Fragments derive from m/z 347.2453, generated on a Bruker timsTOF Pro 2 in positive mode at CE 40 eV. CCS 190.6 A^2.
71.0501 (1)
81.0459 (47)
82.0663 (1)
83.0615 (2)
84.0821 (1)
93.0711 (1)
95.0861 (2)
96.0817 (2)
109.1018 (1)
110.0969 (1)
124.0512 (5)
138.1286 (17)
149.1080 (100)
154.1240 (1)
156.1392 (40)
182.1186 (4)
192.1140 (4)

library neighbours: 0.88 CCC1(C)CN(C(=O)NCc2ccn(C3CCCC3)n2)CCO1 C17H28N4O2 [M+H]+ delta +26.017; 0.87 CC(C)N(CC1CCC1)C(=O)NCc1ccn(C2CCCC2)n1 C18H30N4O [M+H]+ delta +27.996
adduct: [M+H]+
candidate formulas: C12H30N10S (+1.3 ppm), C19H30N4O2 (+3.3 ppm), C19H38OS2 (+4.7 ppm), C14H31ClN8 (+5.8 ppm), C14H30F4N4O (+7.1 ppm); 15 CHNOPSFCl formulas within 10 ppm
formula: C19H30N4O2
fragments: 156.1392 C9H18NO+; 149.1080 C9H13N2+; 138.1286 C9H16N+; 124.0512 C5H6N3O+; 81.0459 C4H5N2+
smiles: O=C(NCc1ccn(C2CCCC2)n1)N1CCC(C2CCCO2)CC1
name: N-[(1-cyclopentyl-1H-pyrazol-3-yl)methyl]-4-(oxolan-2-yl)piperidine-1-carboxamide
